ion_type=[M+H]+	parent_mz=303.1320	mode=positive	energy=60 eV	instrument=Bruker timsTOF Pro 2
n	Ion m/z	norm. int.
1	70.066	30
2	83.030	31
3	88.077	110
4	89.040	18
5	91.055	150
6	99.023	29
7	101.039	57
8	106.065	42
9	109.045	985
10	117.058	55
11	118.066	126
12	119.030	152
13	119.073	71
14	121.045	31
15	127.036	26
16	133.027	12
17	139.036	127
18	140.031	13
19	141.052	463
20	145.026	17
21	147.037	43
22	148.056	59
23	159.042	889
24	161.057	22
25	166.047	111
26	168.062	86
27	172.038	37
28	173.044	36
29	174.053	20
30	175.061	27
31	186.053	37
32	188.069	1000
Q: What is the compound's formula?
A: C14H17F3N2O2
Q: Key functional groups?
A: amide, aniline nitrogen, benzene ring, morpholine, trifluoromethyl
Q: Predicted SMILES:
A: FC(F)(F)c1ccc(C)c(NCC(=O)N2CCOCC2)c1
Q: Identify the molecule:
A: 2-{[2-methyl-5-(trifluoromethyl)phenyl]amino}-1-(morpholin-4-yl)ethan-1-one
